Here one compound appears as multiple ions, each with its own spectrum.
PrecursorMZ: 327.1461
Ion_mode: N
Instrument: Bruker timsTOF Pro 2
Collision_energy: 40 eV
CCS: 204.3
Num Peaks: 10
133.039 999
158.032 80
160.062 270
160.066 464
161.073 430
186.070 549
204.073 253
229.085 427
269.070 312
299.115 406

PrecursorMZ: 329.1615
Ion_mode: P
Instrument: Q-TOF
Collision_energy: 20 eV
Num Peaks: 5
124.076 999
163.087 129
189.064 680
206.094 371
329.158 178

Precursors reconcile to 328.1534 from 327.1461 as [M-H]-; 328.1542 from 329.1615 as [M+H]+.
Formula	C17H20N4O3
Fragments	from the [M+H]+ precursor, 189.064 C10H9N2O2+, 163.087 C9H11N2O+, 124.076 C7H10NO+
Smiles	CCn1c(=O)[nH]c2cc(C(=O)NC(C)c3c(C)noc3C)ccc21
Name	N-[1-(3,5-dimethyl-1,2-oxazol-4-yl)ethyl]-1-ethyl-2-oxo-2,3-dihydro-1H-1,3-benzodiazole-5-carboxamide
